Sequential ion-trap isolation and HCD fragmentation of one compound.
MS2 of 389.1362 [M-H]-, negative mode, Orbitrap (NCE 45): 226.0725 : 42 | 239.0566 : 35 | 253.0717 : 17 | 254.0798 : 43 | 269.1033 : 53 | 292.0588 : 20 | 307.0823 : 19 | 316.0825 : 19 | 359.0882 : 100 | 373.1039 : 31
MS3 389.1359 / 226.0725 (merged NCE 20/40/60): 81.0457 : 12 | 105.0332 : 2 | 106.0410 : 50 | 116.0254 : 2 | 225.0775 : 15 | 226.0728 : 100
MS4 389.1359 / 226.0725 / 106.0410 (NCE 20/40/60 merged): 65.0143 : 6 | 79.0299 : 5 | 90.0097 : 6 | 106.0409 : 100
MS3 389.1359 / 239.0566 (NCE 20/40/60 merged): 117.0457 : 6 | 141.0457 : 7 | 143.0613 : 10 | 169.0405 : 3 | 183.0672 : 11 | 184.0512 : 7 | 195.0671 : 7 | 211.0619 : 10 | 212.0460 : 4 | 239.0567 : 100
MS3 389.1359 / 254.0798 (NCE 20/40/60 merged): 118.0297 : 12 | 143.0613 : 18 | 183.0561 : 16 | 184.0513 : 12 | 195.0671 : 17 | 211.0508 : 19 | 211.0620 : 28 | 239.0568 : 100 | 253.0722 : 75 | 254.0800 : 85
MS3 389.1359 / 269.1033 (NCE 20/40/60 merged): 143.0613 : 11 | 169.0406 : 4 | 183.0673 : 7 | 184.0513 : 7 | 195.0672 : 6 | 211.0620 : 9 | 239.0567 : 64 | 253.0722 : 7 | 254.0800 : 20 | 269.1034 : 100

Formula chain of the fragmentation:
C20H17N6O3-, minus C7H7N2O gives C13H10N4O2-
C20H17N6O3-, minus C6H4N2O gives C14H13N4O2-
Formula	C20H18N6O3
Class	Organoheterocyclic compounds > Diazines > Pyrimidines and pyrimidine derivatives
Name	BAY 61-3606
Smiles	COc1ccc(-c2cc3nccn3c(Nc3ncccc3C(N)=O)n2)cc1OC
